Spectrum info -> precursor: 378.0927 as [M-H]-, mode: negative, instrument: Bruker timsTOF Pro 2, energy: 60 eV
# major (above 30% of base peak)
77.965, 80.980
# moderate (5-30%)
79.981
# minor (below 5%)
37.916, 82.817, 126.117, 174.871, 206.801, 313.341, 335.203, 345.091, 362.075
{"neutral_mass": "379.1024", "precursor_ion": "C17H20N3O3S2-", "fragments": "80.980 C4HS-, 79.981 H2NO2S-, 77.965 NO2S-", "formula": "C17H21N3O3S2", "rdbe": "9", "groups": "amide, aniline nitrogen, sulfonamide, benzene ring, thiophene", "smiles": "NS(=O)(=O)c1cc(C(=O)Nc2ccccc2N2CCCCCC2)cs1", "name": "N-[2-(azepan-1-yl)phenyl]-5-sulfamoylthiophene-3-carboxamide"}
